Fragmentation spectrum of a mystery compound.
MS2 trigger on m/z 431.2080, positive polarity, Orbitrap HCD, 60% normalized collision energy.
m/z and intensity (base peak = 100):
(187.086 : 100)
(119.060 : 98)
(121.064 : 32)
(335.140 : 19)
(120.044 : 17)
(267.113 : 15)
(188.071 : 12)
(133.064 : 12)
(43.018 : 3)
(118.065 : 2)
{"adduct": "[M+H]+", "formula": "C25H26N4O3", "smiles": "COc1ccc(CC(=O)Nc2ccc(-c3nc(Cn4nc(C)cc4C)c(C)o3)cc2)cc1", "name": "N-(4-{4-[(3,5-dimethyl-1H-pyrazol-1-yl)methyl]-5-methyl-1,3-oxazol-2-yl}phenyl)-2-(4-methoxyphenyl)acetamide"}
